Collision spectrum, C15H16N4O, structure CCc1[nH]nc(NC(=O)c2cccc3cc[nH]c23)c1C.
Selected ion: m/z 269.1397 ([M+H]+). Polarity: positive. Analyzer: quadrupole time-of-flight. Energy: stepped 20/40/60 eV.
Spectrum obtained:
peak_mz,I(rel),assignment
89.039,179,
98.072,51,C4H8N3+
116.050,820,C8H6N+
118.065,54,C8H8N+
124.051,29,C5H6N3O+
126.103,230,C6H12N3+
134.071,28,C7H8N3+
144.045,1000,C9H6NO+
152.082,79,C7H10N3O+
251.130,179,C15H15N4+
269.140,281,C15H17N4O+
Ion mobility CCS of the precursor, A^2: 164.9
